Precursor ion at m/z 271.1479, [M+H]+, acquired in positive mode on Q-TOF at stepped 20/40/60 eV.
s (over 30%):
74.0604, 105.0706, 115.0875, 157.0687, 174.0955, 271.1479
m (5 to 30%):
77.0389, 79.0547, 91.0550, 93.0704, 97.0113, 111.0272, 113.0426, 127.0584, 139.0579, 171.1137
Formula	C13H22N2O2S
Smiles	O=C(NCC1CC1)NC1CCOC2(CCSC2)C1
Name	3-(cyclopropylmethyl)-1-{6-oxa-2-thiaspiro[4.5]decan-9-yl}urea
